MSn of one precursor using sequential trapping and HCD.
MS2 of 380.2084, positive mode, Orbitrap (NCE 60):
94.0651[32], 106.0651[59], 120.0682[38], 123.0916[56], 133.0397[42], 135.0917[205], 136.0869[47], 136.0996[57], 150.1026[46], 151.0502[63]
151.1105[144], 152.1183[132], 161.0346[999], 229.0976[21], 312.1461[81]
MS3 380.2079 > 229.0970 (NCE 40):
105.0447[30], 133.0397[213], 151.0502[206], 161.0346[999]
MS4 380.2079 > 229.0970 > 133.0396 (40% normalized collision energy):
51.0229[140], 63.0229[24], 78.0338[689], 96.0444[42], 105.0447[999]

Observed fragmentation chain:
C21H26N5O2+ -(C8H13N3)-> C13H13N2O2+ -(C6H8O)-> C7H5N2O+
Question: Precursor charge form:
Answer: [M+H]+
Question: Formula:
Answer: C21H25N5O2
Question: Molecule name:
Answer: 1-cyclopentyl-N-{[2-(dimethylamino)pyridin-4-yl]methyl}-2-oxo-2,3-dihydro-1H-1,3-benzodiazole-5-carboxamide
Question: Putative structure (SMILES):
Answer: c1c(CNC(=O)c2ccc3c(c2)[nH]c(=O)n3C2CCCC2)ccnc1N(C)C
